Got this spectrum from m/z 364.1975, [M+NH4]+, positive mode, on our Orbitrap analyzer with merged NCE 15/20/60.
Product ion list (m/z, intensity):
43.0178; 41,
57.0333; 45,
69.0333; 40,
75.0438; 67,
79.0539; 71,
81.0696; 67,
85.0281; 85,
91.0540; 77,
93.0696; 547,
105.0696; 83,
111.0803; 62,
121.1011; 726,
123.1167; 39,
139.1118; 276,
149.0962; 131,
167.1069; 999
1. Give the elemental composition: C16H26O8
2. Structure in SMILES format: CC(=CCO)CCC=C(C)C(=O)OC1OC(CO)C(O)C(O)C1O
3. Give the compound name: [(2S,3R,4S,5S,6R)-3,4,5-trihydroxy-6-(hydroxymethyl)oxan-2-yl] (2E,6E)-8-hydroxy-2,6-dimethylocta-2,6-dienoate
